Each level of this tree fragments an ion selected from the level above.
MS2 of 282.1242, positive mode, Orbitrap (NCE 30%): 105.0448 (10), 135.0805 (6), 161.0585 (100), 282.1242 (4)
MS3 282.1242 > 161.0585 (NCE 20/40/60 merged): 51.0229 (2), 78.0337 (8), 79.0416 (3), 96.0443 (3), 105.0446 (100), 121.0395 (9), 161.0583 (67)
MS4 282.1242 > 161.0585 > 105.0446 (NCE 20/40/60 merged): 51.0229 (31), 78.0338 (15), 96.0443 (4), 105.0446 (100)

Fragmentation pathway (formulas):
C16H16N3O2+ -(C8H9O)-> C8H7N3O+
Q: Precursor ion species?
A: [M+H]+
Q: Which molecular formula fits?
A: C16H15N3O2
Q: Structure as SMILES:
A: Cc1cc(C)cc(OCc2nc(-c3cccnc3)no2)c1
